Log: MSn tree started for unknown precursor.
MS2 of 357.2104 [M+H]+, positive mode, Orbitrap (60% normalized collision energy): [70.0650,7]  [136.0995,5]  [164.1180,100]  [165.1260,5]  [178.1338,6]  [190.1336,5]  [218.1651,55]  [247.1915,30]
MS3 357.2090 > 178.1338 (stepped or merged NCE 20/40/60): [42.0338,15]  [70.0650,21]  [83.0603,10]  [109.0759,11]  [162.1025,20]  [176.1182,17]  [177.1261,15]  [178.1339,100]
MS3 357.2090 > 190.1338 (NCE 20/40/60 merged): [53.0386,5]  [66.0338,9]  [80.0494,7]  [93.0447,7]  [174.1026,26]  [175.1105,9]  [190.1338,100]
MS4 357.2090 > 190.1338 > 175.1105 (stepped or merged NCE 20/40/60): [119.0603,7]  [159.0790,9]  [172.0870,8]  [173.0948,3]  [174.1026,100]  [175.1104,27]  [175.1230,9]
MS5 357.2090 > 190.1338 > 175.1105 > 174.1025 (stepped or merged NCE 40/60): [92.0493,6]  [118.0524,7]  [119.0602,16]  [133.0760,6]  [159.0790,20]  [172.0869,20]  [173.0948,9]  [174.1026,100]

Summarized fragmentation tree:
C17H27F2N4O2+ -(C7H11F2NO2)-> C10H16N3+
C17H27F2N4O2+ -(C6H11F2NO2)-> C11H16N3+ -(CH3)-> C10H13N3+ -(H)-> C10H12N3+
1. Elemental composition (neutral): C17H26F2N4O2
2. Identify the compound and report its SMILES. C1CN(c2cc(C)nc(C(C)C)n2)CCC1N(C)C(=O)COC(F)F
